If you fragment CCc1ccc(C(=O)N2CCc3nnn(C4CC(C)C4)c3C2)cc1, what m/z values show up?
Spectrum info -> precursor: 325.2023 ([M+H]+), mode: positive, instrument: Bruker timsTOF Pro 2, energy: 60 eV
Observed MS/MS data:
above 30% of base peak: [77.039	79.055	103.055	105.070	133.066]
5-30%: [80.052]
below 5%: [132.081]
CCS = 185.6
